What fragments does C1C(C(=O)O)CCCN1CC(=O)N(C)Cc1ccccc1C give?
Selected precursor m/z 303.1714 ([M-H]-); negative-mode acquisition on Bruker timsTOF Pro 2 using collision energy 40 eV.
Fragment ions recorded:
140.0715 (100) "C7H10NO2-"
91.0547 (78) "C7H7-"
87.0552 (12) "C3H7N2O-"
128.0728 (6) "C6H10NO2-"
155.1216 (5) "C8H15N2O-"
199.1070 (5)
199.1136 (4)
CCS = 184.4
